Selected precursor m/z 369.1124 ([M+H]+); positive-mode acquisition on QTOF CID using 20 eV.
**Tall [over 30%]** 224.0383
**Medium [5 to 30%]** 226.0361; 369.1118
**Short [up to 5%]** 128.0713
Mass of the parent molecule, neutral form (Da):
368.1042
Molecular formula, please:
C16H20N2O6S
SMILES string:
O=C(O)CC1CN(C(=O)c2ccc(N3CCCS3(=O)=O)cc2)CCO1
